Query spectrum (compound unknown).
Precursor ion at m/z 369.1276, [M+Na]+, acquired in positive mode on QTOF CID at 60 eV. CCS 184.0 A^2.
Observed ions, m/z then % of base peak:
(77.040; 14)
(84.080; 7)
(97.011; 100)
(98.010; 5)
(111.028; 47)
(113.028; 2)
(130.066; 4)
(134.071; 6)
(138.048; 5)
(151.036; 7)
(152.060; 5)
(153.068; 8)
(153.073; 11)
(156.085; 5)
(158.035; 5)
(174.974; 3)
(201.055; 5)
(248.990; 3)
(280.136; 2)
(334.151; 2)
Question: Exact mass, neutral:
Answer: 346.1385
Question: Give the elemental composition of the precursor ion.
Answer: C15H26N2NaO3S2+
Question: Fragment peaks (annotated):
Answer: 156.085 C8H14NS+, 153.073 C9H13S+, 153.068 C4H13N2O2S+, 97.011 C5H5S+, 84.080 C5H10N+
Question: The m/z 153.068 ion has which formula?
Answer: C4H13N2O2S+
Question: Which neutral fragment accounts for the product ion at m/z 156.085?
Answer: C7H12NNaO3S
Question: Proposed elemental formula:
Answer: C15H26N2O3S2
Question: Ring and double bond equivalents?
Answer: 4
Question: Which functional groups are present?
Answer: urea, thiophene
Question: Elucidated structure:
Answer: CC(CCS(C)(=O)=O)NC(=O)NC(c1cccs1)C(C)(C)C
